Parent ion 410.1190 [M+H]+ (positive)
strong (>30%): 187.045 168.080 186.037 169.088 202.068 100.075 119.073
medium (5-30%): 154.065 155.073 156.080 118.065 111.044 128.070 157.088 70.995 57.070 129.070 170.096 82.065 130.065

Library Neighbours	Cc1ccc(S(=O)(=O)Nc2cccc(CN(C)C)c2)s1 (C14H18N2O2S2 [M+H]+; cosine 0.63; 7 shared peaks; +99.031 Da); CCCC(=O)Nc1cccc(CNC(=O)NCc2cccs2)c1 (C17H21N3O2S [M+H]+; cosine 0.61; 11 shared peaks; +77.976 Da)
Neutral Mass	409.1130
Formula	C18H23N3O4S2
Smiles	C(CCC(N)=O)CC(=O)NC(C)c1ccccc1NS(=O)(=O)c1cccs1
Instrument	Orbitrap ID-X
Collision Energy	60% (normalized)
